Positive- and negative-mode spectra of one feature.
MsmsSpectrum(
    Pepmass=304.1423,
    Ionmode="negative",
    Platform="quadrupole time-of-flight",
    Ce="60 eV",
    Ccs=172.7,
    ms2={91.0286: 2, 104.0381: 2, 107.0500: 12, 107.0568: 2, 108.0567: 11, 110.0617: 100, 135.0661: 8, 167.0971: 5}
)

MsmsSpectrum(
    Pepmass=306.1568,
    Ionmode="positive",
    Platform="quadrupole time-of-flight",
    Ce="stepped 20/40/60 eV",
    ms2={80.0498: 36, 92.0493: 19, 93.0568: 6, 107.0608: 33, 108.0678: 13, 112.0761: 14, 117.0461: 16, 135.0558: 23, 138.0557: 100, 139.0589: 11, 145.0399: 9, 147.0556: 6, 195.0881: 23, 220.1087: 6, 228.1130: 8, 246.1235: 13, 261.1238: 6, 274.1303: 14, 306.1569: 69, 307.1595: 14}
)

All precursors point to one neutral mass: 305.1496 from 304.1423 as [M-H]-; 305.1495 from 306.1568 as [M+H]+.
Formula	C14H19N5O3
Fragments	from the [M+H]+ precursor, 195.0881 C8H11N4O2+; 138.0557 C7H8NO2+; 135.0558 C7H7N2O+; 107.0608 C6H7N2+; 80.0498 C5H6N+
Smiles	COC1CN(C(=O)c2cc(C(C)C)on2)CC1c1c[nH]nn1
Name	4-[(3S,4S)-4-methoxy-1-[5-(propan-2-yl)-1,2-oxazole-3-carbonyl]pyrrolidin-3-yl]-1H-1,2,3-triazole
